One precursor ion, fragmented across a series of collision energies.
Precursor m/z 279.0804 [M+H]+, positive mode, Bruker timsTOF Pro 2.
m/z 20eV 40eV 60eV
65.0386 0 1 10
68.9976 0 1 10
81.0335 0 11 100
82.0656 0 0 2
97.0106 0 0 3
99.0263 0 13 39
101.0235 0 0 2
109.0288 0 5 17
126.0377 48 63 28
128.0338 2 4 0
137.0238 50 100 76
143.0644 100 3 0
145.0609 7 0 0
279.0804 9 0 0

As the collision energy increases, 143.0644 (C6H11N2S+) gives way to 81.0335 (C5H5O+) as the dominant ion.
Fragments	143.0644 C6H11N2S+; 137.0238 C7H5O3+; 126.0377 C6H8NS+; 109.0288 C6H5O2+; 81.0335 C5H5O+
Formula	C13H14N2O3S
Smiles	CCc1cnc(CNC(=O)c2ccc(O)cc2O)s1
